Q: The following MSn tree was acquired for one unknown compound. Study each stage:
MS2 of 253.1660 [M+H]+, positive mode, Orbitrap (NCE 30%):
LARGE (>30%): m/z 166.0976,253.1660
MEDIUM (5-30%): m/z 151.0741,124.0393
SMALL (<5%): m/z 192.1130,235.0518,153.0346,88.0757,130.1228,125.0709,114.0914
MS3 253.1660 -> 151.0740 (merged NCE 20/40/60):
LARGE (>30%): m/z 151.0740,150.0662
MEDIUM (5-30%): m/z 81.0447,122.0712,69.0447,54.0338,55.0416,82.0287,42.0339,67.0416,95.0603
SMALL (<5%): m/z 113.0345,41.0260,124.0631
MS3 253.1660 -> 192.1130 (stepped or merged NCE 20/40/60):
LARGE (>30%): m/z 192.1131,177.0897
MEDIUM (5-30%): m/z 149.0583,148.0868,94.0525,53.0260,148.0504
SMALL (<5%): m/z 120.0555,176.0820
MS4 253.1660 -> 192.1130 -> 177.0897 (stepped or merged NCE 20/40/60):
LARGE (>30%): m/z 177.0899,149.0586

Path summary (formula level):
C12H21N4O2+ -(C5H12NO)-> C7H9N3O+
C12H21N4O2+ -(C2H7NO)-> C10H14N3O+ -(CH3)-> C9H11N3O+
1. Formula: C12H20N4O2
2. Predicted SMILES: COc1c(C)ncnc1N1CCN(CCO)CC1
